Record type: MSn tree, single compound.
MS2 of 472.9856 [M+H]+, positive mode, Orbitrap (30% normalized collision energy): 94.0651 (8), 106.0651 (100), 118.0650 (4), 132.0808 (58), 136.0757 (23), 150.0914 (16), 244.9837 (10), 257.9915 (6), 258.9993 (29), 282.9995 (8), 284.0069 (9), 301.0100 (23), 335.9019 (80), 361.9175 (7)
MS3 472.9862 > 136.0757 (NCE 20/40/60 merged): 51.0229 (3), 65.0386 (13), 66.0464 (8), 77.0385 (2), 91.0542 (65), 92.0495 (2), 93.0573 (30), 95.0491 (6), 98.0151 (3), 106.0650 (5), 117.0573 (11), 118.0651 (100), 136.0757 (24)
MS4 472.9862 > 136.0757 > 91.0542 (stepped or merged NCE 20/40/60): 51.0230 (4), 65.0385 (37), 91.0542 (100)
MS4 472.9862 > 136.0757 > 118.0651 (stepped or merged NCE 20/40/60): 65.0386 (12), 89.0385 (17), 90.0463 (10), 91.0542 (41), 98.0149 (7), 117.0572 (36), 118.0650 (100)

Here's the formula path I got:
C21H19Br2N2O+ -(C13H9Br2N)-> C8H10NO+ -(CH3NO)-> C7H7+
C21H19Br2N2O+ -(C13H9Br2N)-> C8H10NO+ -(H2O)-> C8H8N+
FORMULA	C21H18Br2N2O
SMILES	OC(CNc1ccccc1)Cn1c2ccc(Br)cc2c2cc(Br)ccc21
NAME	P7C3
